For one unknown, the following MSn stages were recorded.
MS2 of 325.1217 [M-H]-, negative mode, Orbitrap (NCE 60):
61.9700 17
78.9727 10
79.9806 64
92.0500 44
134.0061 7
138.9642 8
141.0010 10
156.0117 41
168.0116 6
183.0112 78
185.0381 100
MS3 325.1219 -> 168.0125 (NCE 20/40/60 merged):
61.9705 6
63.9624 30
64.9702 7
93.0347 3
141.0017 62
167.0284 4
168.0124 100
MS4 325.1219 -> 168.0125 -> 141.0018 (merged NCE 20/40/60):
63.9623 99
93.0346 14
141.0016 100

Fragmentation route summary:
C15H21N2O4S- -(C8H15NO2)-> C7H6NO2S- -(CHN)-> C6H5O2S-
- What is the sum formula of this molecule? C15H22N2O4S
- Write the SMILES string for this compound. C(O)(C(=O)NCc1ccccc1S(N)(=O)=O)C1CCCCC1
